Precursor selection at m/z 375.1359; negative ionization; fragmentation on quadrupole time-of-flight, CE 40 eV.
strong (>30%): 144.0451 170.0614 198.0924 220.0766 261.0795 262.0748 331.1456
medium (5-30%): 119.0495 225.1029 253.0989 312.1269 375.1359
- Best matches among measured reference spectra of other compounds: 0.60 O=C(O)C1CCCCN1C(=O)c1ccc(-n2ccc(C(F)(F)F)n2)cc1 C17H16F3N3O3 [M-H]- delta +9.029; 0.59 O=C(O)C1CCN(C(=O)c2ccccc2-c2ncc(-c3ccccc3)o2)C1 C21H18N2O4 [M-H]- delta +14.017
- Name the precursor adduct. [M-H]-
- Anyone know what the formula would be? C22H20N2O4
- Best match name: 1-[2-(5-phenyl-1,3-oxazol-2-yl)benzoyl]piperidine-4-carboxylic acid
- Assigned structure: O=C(O)C1CCN(C(=O)c2ccccc2-c2ncc(-c3ccccc3)o2)CC1
